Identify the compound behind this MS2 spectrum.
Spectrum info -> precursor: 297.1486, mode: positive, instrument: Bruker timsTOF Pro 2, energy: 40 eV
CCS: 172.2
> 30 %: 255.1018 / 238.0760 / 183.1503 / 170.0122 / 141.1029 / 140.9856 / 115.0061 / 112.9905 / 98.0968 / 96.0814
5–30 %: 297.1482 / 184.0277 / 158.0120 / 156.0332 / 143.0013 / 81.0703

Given [M+H]+, one obtains M = 297.1486 - 1.0073 = 296.1413 Da.
With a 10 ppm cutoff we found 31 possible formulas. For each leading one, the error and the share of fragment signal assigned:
C11H24N2O5S +2.5 ppm, 100%
C14H21ClN4O +3.2 ppm, 100%
C13H21N4O2P +3.8 ppm, 100%
Equal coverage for C14H21ClN4O and C11H24N2O5S in the MS/MS; the formula we report is C14H21ClN4O (+3.2 ppm, RDBE 6).
Proposed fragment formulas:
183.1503 C10H19N2O+, loss of C4H3ClN2
141.1029 C7H13N2O+, loss of C7H9ClN2
140.9856 C5H2ClN2O+, loss of C9H20N2
112.9905 C4H2ClN2+, loss of C10H20N2O
98.0968 C6H12N+, loss of C8H10ClN3O
Verdict: CC(C)N1CCCC(CNC(=O)c2ncncc2Cl)C1 (formula C14H21ClN4O).
Chiral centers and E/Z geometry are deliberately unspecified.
